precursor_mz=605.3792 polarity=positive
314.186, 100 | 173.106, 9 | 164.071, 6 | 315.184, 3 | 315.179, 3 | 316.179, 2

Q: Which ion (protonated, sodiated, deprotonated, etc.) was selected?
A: [2M+Na]+
Q: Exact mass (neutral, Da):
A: 291.1947
Q: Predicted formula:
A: C16H25N3O2
Q: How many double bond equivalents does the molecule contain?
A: 6
Q: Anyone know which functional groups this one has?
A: urea, pyridine
Q: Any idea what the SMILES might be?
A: CCC(c1ccncc1)N(C)C(=O)NCCC1CCCO1
Q: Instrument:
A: Bruker timsTOF Pro 2
Q: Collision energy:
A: 60 eV
Q: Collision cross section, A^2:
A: 239.6
